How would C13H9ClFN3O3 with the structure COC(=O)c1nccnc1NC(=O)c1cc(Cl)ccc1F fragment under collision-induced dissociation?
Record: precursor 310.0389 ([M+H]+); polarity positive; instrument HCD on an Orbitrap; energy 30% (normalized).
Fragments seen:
>30%: [156.985 [C7H3ClFO+]]
5-30%: [278.013 [C12H6ClFN3O2+] 250.018 [C11H6ClFN3O+]]
<5%: [166.025 [C6H4N3O3+] 234.023 [C11H6ClFN3+]]
